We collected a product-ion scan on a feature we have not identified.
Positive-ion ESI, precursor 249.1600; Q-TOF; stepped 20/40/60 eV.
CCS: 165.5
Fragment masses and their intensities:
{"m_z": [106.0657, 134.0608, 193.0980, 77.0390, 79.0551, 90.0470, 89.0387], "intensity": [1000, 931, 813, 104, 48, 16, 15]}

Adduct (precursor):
[M+H]+
Which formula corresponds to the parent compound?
C14H20N2O2
Elucidated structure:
CC1(C)CC(NCc2ccc(C(N)=O)cc2)CO1
Give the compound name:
4-{[(5,5-dimethyloxolan-3-yl)amino]methyl}benzamide
